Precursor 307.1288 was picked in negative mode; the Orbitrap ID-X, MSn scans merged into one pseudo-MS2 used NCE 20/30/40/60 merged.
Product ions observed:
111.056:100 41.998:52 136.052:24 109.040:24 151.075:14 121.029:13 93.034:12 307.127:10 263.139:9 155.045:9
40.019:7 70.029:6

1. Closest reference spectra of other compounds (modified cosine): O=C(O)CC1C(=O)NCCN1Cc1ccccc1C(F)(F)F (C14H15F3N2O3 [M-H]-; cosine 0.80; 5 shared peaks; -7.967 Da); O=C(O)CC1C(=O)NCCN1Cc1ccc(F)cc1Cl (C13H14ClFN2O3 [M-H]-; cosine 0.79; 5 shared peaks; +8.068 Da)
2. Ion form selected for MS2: [M-H]-
3. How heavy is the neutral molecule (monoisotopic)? 308.1372
4. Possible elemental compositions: C10H21ClN6O3 (-0.9 ppm), C15H23ClF2O2 (+2.0 ppm), C15H20N2O5 (-3.7 ppm), C19H20N2S (+4.4 ppm); 15 CHNOPSFCl formulas within 5 ppm
5. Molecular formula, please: C15H20N2O5
6. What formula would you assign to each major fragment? 136.052 C8H8O2-, 111.056 C5H7N2O-, 41.998 CNO-
7. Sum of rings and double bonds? 7
8. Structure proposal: COc1cc(CN2CCNC(=O)C2CC(=O)O)cc(OC)c1
